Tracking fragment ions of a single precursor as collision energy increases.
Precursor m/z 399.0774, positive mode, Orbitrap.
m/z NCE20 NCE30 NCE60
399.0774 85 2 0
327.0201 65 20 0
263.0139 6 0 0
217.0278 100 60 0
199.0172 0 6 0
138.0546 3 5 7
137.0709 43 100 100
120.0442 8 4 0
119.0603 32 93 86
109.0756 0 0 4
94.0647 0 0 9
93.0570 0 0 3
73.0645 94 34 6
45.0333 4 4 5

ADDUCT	[M+H]+
FORMULA	C17H19ClN2O5S
SMILES	COCC(C)Oc1ccc(Cl)cc1S(=O)(=O)NC(=O)c1ccnc(C)c1
